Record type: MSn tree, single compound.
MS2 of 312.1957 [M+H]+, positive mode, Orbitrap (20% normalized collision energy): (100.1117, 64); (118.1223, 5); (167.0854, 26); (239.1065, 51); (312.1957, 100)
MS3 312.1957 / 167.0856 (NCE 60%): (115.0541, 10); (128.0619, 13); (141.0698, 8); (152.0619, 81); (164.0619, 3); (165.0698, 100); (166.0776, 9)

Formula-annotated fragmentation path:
C20H26NO2+, minus C7H15NO2 gives C13H11+
1. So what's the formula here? C20H25NO2
2. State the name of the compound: adiphenine
3. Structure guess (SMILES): CCN(CC)CCOC(=O)C(c1ccccc1)c1ccccc1
